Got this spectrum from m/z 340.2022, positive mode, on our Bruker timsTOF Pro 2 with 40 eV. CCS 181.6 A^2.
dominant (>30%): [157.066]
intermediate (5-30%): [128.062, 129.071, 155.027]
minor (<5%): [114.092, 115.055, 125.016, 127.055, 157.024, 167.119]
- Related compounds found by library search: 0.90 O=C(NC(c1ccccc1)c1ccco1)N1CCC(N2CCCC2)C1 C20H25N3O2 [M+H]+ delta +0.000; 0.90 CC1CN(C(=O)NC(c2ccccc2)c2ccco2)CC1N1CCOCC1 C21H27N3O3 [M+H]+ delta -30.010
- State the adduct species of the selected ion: [M+H]+
- What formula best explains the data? C20H25N3O2
- Main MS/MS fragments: 167.119 C9H15N2O+; 157.066 C11H9O+; 129.071 C10H9+; 128.062 C10H8+; 127.055 C10H7+
- Give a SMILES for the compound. CN1C2CCC1CN(C(=O)NC(c1ccccc1)c1ccco1)CC2
